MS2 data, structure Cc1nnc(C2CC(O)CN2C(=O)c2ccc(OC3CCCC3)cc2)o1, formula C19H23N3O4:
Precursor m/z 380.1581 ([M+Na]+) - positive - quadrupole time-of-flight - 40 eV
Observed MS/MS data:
95.0859 24
109.1011 44
121.0265 315 C5H6NaO2+
121.0302 297 C7H5O2+
126.0887 42
189.0891 212
189.0940 248 C12H13O2+
192.0744 110
192.0779 44
305.1627 34
312.0913 57
312.0983 30
312.1018 26
380.1589 999
Collision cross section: 204.7
